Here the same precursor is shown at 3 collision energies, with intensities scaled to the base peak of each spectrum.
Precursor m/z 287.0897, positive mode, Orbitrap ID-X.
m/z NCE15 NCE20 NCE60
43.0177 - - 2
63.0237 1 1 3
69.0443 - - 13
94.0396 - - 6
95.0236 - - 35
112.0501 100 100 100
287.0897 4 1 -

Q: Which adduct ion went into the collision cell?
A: [M+H]+
Q: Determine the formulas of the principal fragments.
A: 112.0501 C4H6N3O+, 95.0236 C4H3N2O+, 69.0443 C3H5N2+
Q: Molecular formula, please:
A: C9H11FN6O4
Q: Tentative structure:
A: [N-]=[N+]=NC1(CO)OC(n2ccc(N)nc2=O)C(F)C1O
Q: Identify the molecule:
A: Azvudine
